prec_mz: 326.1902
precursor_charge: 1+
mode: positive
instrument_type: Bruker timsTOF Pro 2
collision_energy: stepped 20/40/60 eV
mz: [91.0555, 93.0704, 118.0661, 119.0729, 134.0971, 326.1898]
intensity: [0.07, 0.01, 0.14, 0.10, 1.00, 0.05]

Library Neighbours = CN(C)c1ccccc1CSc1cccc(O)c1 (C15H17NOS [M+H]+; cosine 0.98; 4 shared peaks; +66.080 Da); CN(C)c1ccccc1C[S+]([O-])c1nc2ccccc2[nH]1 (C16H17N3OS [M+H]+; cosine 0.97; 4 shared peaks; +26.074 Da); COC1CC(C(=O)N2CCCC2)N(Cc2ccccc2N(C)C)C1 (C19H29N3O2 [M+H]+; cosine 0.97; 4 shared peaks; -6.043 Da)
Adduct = [M+H]+
Candidate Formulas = C9H27N9S2 (-0.5 ppm), C16H27N3O2S (+1.6 ppm), C11H28ClN7S (+4.2 ppm), C14H26F3N3S (+9.1 ppm); 26 CHNOPSFCl formulas within 10 ppm
Formula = C16H27N3O2S
Precursor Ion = C16H28N3O2S+
Fragments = 134.0971 C9H12N+, 119.0729 C8H9N+, 118.0661 C8H8N+, 91.0555 C7H7+
Smiles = CN(C)c1ccccc1CN1CCC(N(C)S(C)(=O)=O)CC1
Name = N-(1-{[2-(dimethylamino)phenyl]methyl}piperidin-4-yl)-N-methylmethanesulfonamide
